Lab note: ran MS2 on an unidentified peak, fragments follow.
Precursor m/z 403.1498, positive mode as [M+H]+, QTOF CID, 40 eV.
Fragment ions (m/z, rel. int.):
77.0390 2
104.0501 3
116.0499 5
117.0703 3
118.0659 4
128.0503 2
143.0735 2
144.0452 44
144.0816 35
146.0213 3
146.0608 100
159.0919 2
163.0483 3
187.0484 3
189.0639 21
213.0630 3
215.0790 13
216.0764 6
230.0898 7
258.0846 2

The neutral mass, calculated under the [M+H]+ assumption, is 403.1498 - 1.0073 = 402.1425 Da.
There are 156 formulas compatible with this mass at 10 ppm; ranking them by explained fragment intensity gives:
C20H22N2O7 -0.4 ppm, 100%
C16H27ClN6S2 -0.5 ppm, 100%
C16H18F4N6O2 -0.5 ppm, 100%
C19H17F3N6O +2.3 ppm, 100%
The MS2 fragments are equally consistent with C19H17F3N6O and with C20H22N2O7; C19H17F3N6O is the formula (+2.3 ppm, RDBE 13).
With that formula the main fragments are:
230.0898 C10H11F3N3+, loss of C9H7N3O
216.0764 C9H9F3N3+, loss of C10H9N3O
215.0790 C10H10F3N2+, loss of C9H8N4O
189.0639 C8H8F3N2+, loss of C11H10N4O
116.0499 C8H6N+, loss of C11H12F3N5O
Fragment-to-structure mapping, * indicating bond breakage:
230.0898 *N1CCN(c2ccc(C(F)(F)F)cn2)CC1
215.0790 *CCN(CC*)c1ccc(C(F)(F)F)cn1
Conclusion: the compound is O=C(c1cn(-c2ccccc2)nn1)N1CCN(c2ccc(C(F)(F)F)cn2)CC1, formula C19H17F3N6O.
